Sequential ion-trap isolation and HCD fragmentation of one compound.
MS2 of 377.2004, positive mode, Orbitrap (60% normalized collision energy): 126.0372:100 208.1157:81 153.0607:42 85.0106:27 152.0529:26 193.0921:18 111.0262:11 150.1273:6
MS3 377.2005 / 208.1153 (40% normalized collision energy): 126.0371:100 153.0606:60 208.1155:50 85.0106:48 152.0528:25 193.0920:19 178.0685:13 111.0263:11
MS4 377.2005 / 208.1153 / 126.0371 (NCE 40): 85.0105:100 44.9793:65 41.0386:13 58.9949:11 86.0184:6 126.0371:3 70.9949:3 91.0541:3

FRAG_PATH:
C19H29N4O2S+, minus C7H11N3O2 gives C12H18NS+, minus C6H10 gives C6H8NS+
{"adduct": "[M+H]+", "formula": "C19H28N4O2S", "smiles": "CC1(C)Cc2nc(Cn3cc(C4(O)CCOCC4)nn3)sc2C(C)(C)C1", "name": "4-{1-[(5,5,7,7-tetramethyl-4,5,6,7-tetrahydro-1,3-benzothiazol-2-yl)methyl]-1H-1,2,3-triazol-4-yl}oxan-4-ol"}
